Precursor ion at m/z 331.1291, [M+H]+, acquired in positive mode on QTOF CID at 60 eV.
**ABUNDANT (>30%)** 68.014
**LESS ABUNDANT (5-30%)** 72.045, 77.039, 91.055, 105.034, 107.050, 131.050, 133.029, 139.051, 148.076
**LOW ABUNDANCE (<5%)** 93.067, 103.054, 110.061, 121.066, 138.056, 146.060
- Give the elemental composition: C17H18N2O5
- Informative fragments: 91.055 = benzyl/tropylium; 77.039 = phenyl
- Name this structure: 4-[3-(propan-2-yl)-1,2-oxazole-5-carbonyl]-2,3,4,5-tetrahydro-1,4-benzoxazepine-5-carboxylic acid
- Which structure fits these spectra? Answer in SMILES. CC(C)c1cc(C(=O)N2CCOc3ccccc3C2C(=O)O)on1
